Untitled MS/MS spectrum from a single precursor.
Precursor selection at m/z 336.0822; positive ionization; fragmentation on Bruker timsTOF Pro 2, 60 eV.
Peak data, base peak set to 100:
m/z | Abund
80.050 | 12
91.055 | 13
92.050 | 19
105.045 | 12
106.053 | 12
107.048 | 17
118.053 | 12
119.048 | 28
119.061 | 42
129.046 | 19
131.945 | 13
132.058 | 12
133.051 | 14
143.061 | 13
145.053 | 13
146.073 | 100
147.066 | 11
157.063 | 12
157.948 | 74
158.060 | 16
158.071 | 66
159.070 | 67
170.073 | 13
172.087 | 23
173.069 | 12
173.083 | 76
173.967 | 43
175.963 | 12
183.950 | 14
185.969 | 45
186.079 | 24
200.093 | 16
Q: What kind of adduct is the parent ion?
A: [M+H]+
Q: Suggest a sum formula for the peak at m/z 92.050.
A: C6H6N+
Q: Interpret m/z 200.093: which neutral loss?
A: C4H9Br
Q: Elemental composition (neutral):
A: C14H18BrN5
Q: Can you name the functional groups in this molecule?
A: aniline nitrogen, pyrazole, pyrimidine, aryl bromide
Q: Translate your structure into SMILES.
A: C1(c2c(Nc3ncncc3Br)cnn2CC(C)C)CC1
